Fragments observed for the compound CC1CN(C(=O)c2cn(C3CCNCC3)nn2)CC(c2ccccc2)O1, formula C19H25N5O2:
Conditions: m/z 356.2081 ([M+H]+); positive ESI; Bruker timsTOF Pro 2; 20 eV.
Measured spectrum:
mz <- c(82.0654, 84.0813, 146.0609, 151.0874, 153.0777, 153.1033, 160.1131, 172.1127, 178.1234, 200.1068, 212.1075, 227.1181, 229.1341, 230.1181, 236.1510, 245.1293, 273.1365, 356.2087)
intensity <- c(9, 86, 2, 13, 7, 4, 4, 2, 25, 3, 3, 8, 4, 7, 38, 9, 61, 100)
ann <- c("C5H8N+", "C5H10N+", "C9H8NO+", NA, "C6H9N4O+", NA, "C11H14N+", "C12H14N+", "C11H16NO+", NA, NA, NA, NA, NA, "C11H18N5O+", NA, "C14H17N4O2+", "C19H26N5O2+")
CCS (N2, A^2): 202.2
